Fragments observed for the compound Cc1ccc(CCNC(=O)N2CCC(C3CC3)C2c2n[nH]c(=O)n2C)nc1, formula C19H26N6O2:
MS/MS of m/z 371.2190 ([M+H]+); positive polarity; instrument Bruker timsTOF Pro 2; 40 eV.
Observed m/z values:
# m/z, Abundance, Ion
110.0966, 10, C7H12N+
120.0811, 48, C8H10N+
163.0872, 100, C9H11N2O+
